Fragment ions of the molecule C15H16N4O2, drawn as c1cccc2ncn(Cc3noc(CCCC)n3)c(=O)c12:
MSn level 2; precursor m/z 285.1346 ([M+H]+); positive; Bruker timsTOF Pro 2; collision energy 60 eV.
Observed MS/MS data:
> 30 %: m/z 102.0346,132.0452,145.0403,147.0558
5–30 %: m/z 90.0349,92.0505,104.0502,119.0371,129.0454,130.0292,130.0461,186.0668
